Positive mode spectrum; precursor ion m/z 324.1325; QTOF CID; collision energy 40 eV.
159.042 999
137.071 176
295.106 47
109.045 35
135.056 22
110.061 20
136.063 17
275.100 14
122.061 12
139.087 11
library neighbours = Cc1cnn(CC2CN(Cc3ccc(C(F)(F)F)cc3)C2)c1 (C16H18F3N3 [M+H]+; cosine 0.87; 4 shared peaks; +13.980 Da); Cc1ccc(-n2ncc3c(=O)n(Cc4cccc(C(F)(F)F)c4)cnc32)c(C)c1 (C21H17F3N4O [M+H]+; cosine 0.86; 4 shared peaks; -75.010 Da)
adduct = [M+H]+
candidate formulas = C11H22N3O6P (+1.9 ppm), C16H16F3N3O (+2.1 ppm), C12H18N7O2P (-2.3 ppm), C13H23ClFN3OS (+5.5 ppm), C11H22F4NO3P (-6.6 ppm); 42 CHNOPSFCl formulas within 10 ppm
formula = C16H16F3N3O
fragments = 295.106 C15H14F3N2O+; 159.042 C8H6F3+; 137.071 C7H9N2O+; 109.045 C7H6F+
smiles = C1CNCCc2ncn(Cc3cccc(C(F)(F)F)c3)c(=O)c21
